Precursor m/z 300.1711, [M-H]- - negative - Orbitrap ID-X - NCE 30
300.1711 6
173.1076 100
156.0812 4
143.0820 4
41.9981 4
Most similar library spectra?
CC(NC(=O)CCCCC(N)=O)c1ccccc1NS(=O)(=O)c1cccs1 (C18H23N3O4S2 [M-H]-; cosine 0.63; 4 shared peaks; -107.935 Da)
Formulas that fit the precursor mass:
C12H24ClN7 (+0.7 ppm), C17H23N3O2 (-2.2 ppm), C10H23N9S (-4.4 ppm); 8 CHNOPSFCl formulas within 5 ppm
Which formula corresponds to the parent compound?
C17H23N3O2
Which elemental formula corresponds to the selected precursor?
C17H22N3O2-
Which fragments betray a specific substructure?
41.9981 = cyanate
How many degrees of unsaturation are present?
8
Inferred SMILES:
Cc1cccc2[nH]cc(CCNC(=O)NC3CCOCC3)c12
